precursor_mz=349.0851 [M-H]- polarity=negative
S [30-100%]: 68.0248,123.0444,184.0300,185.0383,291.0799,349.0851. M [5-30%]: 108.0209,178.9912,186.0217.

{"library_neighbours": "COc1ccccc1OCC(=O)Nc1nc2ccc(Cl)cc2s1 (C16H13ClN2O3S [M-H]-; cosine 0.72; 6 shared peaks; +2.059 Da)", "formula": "C16H18N2O5S", "fragments": "291.0799 C14H15N2O3S-, 185.0383 C7H9N2O2S-, 178.9912 C7H3N2O2S-, 123.0444 C7H7O2-, 108.0209 C6H4O2-", "name": "ethyl (2-{[(4-methoxyphenoxy)acetyl]amino}-1,3-thiazol-4-yl)acetate", "smiles": "CCOC(=O)Cc1csc(NC(=O)COc2ccc(OC)cc2)n1", "instrument": "Orbitrap ID-X", "collision_energy": "NCE 30"}
